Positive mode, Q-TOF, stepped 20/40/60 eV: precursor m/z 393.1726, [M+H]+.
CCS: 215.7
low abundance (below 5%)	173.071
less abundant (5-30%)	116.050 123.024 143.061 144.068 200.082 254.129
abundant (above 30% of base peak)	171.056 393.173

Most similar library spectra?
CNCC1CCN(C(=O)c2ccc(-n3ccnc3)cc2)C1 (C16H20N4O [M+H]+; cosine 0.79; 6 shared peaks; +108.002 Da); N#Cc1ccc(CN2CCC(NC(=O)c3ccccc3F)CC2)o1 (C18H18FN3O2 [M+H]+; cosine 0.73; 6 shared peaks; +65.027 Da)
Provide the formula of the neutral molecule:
C22H21FN4O2
Top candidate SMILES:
Fc1ccc(C(=O)NC2CCN(C(=O)c3ccc(-n4ccnc4)cc3)CC2)cc1
